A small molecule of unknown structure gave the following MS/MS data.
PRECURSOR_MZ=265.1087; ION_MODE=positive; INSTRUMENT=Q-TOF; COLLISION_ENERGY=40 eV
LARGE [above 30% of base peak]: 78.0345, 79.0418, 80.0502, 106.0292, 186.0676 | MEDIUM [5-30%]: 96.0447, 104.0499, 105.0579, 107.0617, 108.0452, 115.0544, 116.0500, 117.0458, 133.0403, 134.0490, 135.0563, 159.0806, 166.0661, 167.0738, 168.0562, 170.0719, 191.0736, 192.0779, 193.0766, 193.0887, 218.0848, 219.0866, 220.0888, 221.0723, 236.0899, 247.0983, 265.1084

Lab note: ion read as [M+H]+, so M = 265.1087 - 1.0073 = 264.1014 Da.
Accurate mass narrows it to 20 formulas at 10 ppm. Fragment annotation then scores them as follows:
C15H12N4O +1.2 ppm, 95%
C12H13FN4O2 -3.1 ppm, 93%
C13H17N2O2P -5.1 ppm, 93%
Top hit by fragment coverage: C15H12N4O [+1.2 ppm, RDBE 12]
Observed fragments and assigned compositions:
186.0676 C10H8N3O+, loss of C5H5N
106.0292 C6H4NO+, loss of C9H9N3
80.0502 C5H6N+, loss of C10H7N3O
79.0418 C5H5N+, loss of C10H8N3O
78.0345 C5H4N+, loss of C10H9N3O
Cleavage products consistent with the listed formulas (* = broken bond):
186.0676 *C(=O)Nc1c[nH]nc1-c1ccccc1
106.0292 *C(=O)c1cccnc1
80.0502 *c1cccnc1
79.0418 *c1cccnc1
Output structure O=C(Nc1c[nH]nc1-c1ccccc1)c1cccnc1, formula C15H12N4O.
